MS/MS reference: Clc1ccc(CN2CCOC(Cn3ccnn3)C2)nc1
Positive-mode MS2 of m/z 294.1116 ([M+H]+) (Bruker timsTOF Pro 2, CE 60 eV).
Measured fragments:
+++ over 30% | 126.011 / 90.034 / 99.000 / 91.042
++ 5 to 30% | 72.985 / 84.045 / 140.026 / 117.058 / 92.049 / 111.995
+ up to 5% | 153.022 / 114.011 / 152.026 / 98.060 / 78.034
Ion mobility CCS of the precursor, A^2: 160.8
